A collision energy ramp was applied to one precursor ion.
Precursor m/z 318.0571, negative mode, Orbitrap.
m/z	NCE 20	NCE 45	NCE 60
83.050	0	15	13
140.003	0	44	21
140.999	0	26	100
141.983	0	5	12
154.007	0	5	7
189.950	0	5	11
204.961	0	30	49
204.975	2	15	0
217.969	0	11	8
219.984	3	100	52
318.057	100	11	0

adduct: [M-H]-
fragments: 219.984 C7H7ClNO3S-, 217.969 C7H5ClNO3S-, 189.950 C6H3ClO3S-, 83.050 C5H7O-
formula: C13H18ClNO4S
smiles: c1(OC)ccc(S(=O)(=O)NCCC(O)C2CC2)cc1Cl
